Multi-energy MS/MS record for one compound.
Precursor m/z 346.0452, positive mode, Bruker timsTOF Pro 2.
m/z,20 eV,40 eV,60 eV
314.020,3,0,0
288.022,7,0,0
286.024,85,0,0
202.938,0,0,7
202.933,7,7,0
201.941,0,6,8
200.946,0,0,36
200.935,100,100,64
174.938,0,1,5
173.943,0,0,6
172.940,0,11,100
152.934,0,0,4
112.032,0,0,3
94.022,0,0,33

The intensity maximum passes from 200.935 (C7H3BrFO+) at low energy to 172.940 (C6H3BrF+) at high energy.
adduct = [M+H]+
fragments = 286.024 C12H14BrFNO+, 200.935 C7H3BrFO+, 172.940 C6H3BrF+, 94.022 C6H3F+
formula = C14H17BrFNO3
smiles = C(NC(=O)c1ccc(F)cc1Br)(C(=O)OC)C(C)CC
name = methyl (2S,3S)-2-[(2-bromo-4-fluorophenyl)formamido]-3-methylpentanoate
